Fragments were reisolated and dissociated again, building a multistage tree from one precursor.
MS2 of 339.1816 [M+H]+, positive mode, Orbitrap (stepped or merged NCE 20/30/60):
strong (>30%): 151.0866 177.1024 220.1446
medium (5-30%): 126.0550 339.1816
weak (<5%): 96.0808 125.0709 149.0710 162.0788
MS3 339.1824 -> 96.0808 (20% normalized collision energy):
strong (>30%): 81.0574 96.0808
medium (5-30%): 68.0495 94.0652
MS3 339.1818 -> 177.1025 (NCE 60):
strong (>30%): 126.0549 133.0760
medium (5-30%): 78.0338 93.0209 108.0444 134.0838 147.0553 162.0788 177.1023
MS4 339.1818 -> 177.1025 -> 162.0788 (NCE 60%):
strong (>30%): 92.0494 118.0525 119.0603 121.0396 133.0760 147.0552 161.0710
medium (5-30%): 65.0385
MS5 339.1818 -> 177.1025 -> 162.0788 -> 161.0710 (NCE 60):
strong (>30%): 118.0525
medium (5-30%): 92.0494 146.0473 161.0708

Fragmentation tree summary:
C19H23N4O2+ -(C13H13N3O2)-> C6H10N+
C19H23N4O2+ -(C9H10N2O)-> C10H13N2O+ -(CH3)-> C9H10N2O+ -(H)-> C9H9N2O+
formula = C19H22N4O2
smiles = c1ccc2nc(C(C)N3CCN(c4cc(OC)ccn4)CC3)oc2c1
name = 2-{1-[4-(4-methoxypyridin-2-yl)piperazin-1-yl]ethyl}-1,3-benzoxazole
